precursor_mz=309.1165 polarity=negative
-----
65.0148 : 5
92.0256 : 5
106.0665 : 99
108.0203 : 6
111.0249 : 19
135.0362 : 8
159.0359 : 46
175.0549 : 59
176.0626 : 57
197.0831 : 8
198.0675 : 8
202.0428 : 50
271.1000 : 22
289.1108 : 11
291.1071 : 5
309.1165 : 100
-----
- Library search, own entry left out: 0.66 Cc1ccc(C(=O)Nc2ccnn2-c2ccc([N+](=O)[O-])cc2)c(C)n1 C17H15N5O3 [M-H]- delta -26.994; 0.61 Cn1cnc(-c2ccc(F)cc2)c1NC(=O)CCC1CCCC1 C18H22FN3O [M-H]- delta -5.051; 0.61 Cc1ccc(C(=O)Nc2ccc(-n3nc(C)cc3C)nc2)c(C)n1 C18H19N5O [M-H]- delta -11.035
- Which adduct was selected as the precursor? [M-H]-
- Assigned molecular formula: C17H15FN4O
- Major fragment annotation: 289.1108 C17H13N4O-; 202.0428 C10H5FN3O-; 176.0626 C9H7FN3-; 159.0359 C9H4FN2-; 106.0665 C7H8N-
- Losses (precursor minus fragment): FH (hydrogen fluoride) to 289.1108
- What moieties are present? amide; benzene ring; pyridine; pyrazole; aryl fluoride
- What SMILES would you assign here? Cc1ccc(C(=O)Nc2ccnn2-c2cccc(F)c2)c(C)n1
- Which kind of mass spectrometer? Bruker timsTOF Pro 2
- CE: 40 eV
- Collision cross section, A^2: 173.5
